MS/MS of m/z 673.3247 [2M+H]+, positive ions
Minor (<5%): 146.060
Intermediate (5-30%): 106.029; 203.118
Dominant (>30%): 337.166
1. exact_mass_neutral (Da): 336.1586
2. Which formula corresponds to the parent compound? C19H20N4O2
3. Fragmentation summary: 337.166 C19H21N4O2+; 203.118 C12H15N2O+; 106.029 C6H4NO+
4. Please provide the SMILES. O=C(NCC1CC(=O)N(C2CC2)C1c1cccnc1)c1cccnc1
5. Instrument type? Bruker timsTOF Pro 2
6. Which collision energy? 40 eV
7. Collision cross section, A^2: 254.7
